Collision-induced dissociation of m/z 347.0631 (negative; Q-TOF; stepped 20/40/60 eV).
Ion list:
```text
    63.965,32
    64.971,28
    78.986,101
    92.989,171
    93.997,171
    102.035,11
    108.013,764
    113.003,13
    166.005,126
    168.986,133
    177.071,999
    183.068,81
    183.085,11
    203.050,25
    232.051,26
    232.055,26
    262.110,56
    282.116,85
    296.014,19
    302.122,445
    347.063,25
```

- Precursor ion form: [M-H]-
- Anyone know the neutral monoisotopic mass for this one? 348.0711
- Which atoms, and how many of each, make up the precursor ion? C14H17ClFN2O3S-
- Peak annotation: 168.986 C8H3ClFO-; 166.005 C8H5ClNO-; 108.013 C2H6NO2S-; 93.997 CH4NO2S-; 92.989 CH3NO2S-
- Formula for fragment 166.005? C8H5ClNO-
- Which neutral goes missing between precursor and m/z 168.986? C6H14N2O2S
- Elemental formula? C14H18ClFN2O3S
- Number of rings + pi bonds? 6
- Annotated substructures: amide, sulfonamide, benzene ring, pyrrolidine, aryl fluoride, aryl chloride
- Candidate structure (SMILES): C1(CS(=O)(=O)NC)CCCN1C(=O)Cc1c(F)cccc1Cl
